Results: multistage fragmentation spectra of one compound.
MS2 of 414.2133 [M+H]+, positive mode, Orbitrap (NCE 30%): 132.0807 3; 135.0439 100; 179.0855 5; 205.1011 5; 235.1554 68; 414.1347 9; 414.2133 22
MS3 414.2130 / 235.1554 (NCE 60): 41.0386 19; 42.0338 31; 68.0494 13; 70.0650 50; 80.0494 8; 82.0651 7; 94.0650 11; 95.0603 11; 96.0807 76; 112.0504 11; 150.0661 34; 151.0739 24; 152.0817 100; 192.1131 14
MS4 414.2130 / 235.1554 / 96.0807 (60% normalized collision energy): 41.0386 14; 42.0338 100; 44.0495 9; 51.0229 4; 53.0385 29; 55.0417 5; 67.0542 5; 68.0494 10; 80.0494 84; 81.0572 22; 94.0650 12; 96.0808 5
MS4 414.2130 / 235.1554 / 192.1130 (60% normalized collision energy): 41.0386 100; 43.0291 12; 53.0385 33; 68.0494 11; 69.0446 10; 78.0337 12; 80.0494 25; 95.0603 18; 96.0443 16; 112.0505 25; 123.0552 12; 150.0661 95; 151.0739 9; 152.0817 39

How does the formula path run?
C21H28N5O4+, minus C9H9NO3 gives C12H19N4O+, minus C6H9N3O gives C6H10N+
C21H28N5O4+, minus C9H9NO3 gives C12H19N4O+, minus C2H5N gives C10H14N3O+
formula	C21H27N5O4
smiles	Cn1nc(C2CCN(CC(=O)NCc3ccc4c(c3)OCO4)CC2)n(C2CC2)c1=O
